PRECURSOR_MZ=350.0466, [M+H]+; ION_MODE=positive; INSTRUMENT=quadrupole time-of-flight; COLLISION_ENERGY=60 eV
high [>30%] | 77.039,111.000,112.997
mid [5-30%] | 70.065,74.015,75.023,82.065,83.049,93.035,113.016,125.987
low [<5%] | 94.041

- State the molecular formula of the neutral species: C13H16ClNO6S
- Please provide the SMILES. COc1ccc(Cl)cc1S(=O)(=O)NC(C(=O)O)C1CCOC1
